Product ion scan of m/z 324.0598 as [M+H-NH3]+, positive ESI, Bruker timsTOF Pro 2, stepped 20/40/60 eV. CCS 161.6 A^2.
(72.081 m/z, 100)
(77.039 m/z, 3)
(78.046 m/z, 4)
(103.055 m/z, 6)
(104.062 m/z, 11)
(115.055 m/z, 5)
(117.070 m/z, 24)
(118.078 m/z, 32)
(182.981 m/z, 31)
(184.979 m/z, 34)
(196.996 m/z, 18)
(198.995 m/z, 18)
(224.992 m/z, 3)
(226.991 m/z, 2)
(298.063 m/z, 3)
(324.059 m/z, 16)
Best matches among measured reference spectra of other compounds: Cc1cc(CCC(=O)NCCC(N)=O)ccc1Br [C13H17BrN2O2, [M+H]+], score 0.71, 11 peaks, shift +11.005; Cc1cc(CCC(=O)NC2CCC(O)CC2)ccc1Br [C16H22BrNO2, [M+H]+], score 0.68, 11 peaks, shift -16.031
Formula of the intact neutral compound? C15H21BrN2O2
Compound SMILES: Cc1cc(CCC(=O)N(CC(N)=O)C(C)C)ccc1Br
